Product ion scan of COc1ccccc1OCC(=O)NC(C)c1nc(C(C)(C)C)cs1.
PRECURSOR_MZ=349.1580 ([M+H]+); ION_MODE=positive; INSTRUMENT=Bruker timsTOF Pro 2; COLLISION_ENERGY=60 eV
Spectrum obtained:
99.0268	23
112.0220	122
121.0288	27
122.0366	84
125.0297	49
138.0379	241
152.0536	992
153.0613	999
154.0603	150
168.0849	569
170.0820	36
